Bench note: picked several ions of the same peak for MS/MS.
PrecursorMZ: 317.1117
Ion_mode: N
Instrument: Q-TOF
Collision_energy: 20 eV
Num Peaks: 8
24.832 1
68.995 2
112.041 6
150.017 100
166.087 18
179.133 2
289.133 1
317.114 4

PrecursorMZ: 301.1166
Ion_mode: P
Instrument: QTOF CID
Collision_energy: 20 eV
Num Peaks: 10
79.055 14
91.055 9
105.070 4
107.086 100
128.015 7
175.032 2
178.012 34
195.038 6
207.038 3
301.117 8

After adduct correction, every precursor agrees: 318.1190 from 317.1117 as [M-H]-; 318.1199 from 301.1166 as [M+H-H2O]+.
formula	C14H17F3N2O3
fragments	from the [M+H-H2O]+ precursor, 195.038 C6H6F3N2O2+, 178.012 C6H3F3NO2+, 107.086 C8H11+, 91.055 C7H7+, 79.055 C6H7+
smiles	Cc1noc(C(F)(F)F)c1C(=O)NCC1(C2(O)CCC2)CC1
